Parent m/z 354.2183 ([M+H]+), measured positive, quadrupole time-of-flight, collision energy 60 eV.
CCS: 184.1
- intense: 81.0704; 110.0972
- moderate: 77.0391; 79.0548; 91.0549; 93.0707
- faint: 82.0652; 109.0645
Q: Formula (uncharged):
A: C21H27N3O2
Q: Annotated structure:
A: CCC(CC)C(=O)N1CC2CCCC2(c2nc(-c3ccccc3)no2)C1
